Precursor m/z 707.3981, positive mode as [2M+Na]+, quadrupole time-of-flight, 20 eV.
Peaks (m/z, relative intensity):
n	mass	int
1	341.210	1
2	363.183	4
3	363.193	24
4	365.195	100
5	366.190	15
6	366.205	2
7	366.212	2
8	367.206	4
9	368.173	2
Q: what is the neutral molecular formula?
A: C19H26N4O2
Q: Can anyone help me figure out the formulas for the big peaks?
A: 365.195 C19H26N4NaO2+
